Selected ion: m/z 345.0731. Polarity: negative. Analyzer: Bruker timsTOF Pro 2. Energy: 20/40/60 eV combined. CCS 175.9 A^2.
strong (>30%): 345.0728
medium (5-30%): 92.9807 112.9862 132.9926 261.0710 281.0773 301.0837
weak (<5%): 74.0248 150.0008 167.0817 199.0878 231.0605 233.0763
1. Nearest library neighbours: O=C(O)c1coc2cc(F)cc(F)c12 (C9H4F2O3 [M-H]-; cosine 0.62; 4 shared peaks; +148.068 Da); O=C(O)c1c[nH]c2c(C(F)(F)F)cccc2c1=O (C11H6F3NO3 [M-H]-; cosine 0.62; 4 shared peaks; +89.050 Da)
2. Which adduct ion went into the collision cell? [M-H]-
3. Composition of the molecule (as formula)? C14H16F2N2O4S
4. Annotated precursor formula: C14H15F2N2O4S-
5. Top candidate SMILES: O=C(O)CN1CCCCC(NC(=O)c2cscc2C(F)F)C1=O
